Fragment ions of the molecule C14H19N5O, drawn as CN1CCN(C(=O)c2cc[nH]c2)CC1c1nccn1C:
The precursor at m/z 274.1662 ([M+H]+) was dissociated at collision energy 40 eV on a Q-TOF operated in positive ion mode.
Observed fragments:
[83.061,12] "C4H7N2+"
[84.069,3] "C4H8N2+"
[94.030,100] "C5H4NO+"
[97.077,2] "C5H9N2+"
[99.093,56] "C5H11N2+"
[192.114,12] "C10H14N3O+"
